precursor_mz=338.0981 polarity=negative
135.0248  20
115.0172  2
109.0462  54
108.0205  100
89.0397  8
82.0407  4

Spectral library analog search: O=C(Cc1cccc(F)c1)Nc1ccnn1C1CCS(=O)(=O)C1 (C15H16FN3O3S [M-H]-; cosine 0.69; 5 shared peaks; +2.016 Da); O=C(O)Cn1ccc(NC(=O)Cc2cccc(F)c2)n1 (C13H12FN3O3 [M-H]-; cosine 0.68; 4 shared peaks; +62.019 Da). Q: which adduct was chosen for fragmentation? [M-H]-. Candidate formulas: C15H18FN3O3S (+0.3 ppm), C18H17N3O2S (+3.6 ppm), C12H22FN3O3S2 (-9.7 ppm); 72 CHNOPSFCl formulas within 10 ppm. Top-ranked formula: C15H18FN3O3S. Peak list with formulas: 135.0248 C8H4FO-; 109.0462 C7H6F-; 108.0205 C4H2N3O-. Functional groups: amide; sulfone; benzene ring; pyrazole; aryl fluoride. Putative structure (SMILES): CCS(=O)(=O)CCn1ccc(NC(=O)Cc2cccc(F)c2)n1. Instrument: Bruker timsTOF Pro 2. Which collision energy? 60 eV. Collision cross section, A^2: 179.6.
